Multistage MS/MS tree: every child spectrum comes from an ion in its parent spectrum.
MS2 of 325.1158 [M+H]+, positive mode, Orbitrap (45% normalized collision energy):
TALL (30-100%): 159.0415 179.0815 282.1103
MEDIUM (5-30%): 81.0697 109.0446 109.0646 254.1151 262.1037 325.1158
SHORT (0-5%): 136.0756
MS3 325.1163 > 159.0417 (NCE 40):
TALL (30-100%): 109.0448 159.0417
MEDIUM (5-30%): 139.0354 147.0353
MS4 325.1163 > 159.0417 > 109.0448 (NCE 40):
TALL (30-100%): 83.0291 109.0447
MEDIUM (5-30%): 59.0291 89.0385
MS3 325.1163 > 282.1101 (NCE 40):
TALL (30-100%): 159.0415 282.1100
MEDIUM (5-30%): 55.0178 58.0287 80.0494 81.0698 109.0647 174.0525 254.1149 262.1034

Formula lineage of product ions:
C16H16F3N2O2+ -(C8H10N2O2)-> C8H6F3+ -(CF2)-> C7H6F+
C16H16F3N2O2+ -(CHNO)-> C15H15F3NO+
- Which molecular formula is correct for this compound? C16H15F3N2O2
- Name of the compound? 1-methyl-4-[3-(trifluoromethyl)phenyl]-4,6,7,8-tetrahydroquinazoline-2,5(1H,3H)-dione
- Inferred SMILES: CN1C(=O)NC(c2cccc(C(F)(F)F)c2)C2=C1CCCC2=O
